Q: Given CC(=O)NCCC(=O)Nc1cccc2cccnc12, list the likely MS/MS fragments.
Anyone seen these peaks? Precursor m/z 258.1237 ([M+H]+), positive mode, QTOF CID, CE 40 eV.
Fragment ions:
HIGH (>30%) at m/z 181.0769; 145.0765.
MID (5-30%) at m/z 128.0497; 114.0550; 72.0442.
LOW (<5%) at m/z 169.0766; 144.0678; 118.0661.
CCS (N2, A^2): 154.0
